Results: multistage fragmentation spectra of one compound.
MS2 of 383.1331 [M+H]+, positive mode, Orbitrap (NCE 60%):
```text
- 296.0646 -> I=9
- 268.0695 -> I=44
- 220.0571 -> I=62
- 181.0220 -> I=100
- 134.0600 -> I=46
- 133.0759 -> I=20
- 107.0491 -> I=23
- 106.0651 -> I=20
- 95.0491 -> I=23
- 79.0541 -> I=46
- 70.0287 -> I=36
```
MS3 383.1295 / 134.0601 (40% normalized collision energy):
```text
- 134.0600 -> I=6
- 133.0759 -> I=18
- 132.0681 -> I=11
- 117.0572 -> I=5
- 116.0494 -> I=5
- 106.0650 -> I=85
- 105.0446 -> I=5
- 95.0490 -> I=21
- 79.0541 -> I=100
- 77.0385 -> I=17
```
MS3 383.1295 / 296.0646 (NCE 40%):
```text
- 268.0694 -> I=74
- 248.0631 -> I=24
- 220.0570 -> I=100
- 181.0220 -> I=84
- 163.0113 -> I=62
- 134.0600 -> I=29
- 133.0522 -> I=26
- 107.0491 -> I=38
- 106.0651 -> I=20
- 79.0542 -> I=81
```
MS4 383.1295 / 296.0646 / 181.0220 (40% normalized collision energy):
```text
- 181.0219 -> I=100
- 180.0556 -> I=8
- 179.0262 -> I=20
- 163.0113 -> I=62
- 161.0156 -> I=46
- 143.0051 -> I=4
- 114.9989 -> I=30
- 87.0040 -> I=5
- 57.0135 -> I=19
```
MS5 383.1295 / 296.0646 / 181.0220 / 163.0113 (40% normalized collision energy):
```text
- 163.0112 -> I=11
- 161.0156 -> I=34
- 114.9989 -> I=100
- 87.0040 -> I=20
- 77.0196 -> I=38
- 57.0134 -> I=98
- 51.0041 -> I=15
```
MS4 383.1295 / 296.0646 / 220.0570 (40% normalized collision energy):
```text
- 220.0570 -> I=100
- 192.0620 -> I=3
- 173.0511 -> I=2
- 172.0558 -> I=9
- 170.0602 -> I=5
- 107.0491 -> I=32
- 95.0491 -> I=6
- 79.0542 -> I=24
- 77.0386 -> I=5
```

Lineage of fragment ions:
C17H18F3N4O3+, minus C9H10F3N3O2 gives C8H8NO+
C17H18F3N4O3+, minus C4H9NO gives C13H9F3N3O2+
- What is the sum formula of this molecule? C17H17F3N4O3
- Predicted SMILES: Cc1c(NC(=O)c2cc(C(F)(F)F)[nH]n2)cccc1C(=O)N1CCOCC1
